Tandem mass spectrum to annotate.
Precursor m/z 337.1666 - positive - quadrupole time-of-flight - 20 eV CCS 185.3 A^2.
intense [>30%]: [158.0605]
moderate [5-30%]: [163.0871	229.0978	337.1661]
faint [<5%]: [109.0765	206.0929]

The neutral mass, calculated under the [M+H]+ assumption, is 337.1666 - 1.0073 = 336.1593 Da.
Of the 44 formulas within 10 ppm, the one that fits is C19H20N4O2 (+2.1 ppm, RDBE 12).
Fragments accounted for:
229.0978 C13H13N2O2+, loss of C6H8N2
163.0871 C9H11N2O+, loss of C10H10N2O
158.0605 C10H8NO+, loss of C9H13N3O
109.0765 C6H9N2+, loss of C13H12N2O2
Interpreted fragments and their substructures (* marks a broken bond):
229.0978 *C(=O)CCNC(=O)c1cn(C)c2ccccc12
163.0871 *CCC(=O)Nc1ccc(C)cn1
158.0605 *C(=O)c1cn(C)c2ccccc12
109.0765 *Nc1ccc(C)cn1
The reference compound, Cc1ccc(NC(=O)CCNC(=O)c2cn(C)c3ccccc23)nc1, has the formula C19H20N4O2.
